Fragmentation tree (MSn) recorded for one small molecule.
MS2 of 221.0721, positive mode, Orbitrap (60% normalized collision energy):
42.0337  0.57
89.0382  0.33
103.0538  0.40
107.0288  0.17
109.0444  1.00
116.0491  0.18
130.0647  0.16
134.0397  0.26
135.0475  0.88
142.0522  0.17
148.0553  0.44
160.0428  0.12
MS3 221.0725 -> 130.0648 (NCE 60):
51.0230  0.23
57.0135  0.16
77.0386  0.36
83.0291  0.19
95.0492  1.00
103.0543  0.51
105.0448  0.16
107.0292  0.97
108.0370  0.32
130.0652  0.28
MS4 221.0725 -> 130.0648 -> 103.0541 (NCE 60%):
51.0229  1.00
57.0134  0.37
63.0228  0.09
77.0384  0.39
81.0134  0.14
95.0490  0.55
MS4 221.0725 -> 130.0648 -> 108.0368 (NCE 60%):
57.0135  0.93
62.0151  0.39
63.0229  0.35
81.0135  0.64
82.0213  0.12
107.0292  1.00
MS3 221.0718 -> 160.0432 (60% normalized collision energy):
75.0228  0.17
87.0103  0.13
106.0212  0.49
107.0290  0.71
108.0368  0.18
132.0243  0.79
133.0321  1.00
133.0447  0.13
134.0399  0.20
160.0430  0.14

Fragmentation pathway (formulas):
C11H10FN2O2+ -(C2H5O2)-> C9H5FN2+
What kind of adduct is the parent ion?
[M+H]+
Formula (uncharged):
C11H9FN2O2
SMILES:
Cn1cc(-c2ccc(F)c(C(=O)O)c2)cn1
Molecule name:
2-fluoro-5-(1-methyl-1H-pyrazol-4-yl)benzoic acid
